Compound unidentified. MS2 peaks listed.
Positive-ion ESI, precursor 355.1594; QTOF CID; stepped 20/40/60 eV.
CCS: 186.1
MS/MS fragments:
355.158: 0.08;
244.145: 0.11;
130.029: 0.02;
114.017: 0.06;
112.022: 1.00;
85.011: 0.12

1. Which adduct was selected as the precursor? [M+H]+
2. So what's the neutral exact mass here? 354.1514
3. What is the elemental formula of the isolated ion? C19H23N4OS+
4. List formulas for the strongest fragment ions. 244.145 C14H18N3O+; 112.022 C5H6NS+
5. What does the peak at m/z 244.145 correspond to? C14H18N3O+
6. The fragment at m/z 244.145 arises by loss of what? C5H5NS
7. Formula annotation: C19H22N4OS
8. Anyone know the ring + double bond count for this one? 11
9. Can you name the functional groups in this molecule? amide; tertiary amine; nitrile; benzene ring; pyrrolidine; thiazole
10. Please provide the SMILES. Cc1ncsc1CN(C)CC1CCN(C(=O)c2ccc(C#N)cc2)C1
